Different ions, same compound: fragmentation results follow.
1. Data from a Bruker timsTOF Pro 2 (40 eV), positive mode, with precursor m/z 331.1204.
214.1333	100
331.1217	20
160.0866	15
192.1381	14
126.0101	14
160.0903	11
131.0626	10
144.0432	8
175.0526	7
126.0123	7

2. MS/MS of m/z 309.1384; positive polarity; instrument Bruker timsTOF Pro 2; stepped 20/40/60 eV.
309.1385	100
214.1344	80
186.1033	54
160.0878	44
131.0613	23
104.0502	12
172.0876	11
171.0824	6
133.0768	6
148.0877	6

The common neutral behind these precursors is 308.1312 from 331.1204 as [M+Na]+, 308.1311 from 309.1384 as [M+H]+.
What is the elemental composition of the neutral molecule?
C14H20N4O2S
What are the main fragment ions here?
from the [M+H]+ precursor, 214.1344 C13H16N3+; 186.1033 C11H12N3+; 160.0878 C9H10N3+; 131.0613 C8H7N2+; 104.0502 C7H6N+
Inferred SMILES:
c1(C)cc(C)nc(N2CCCC(NS(C)(=O)=O)C2)c1C#N
Record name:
N-[1-(3-cyano-4,6-dimethylpyridin-2-yl)piperidin-3-yl]methanesulfonamide
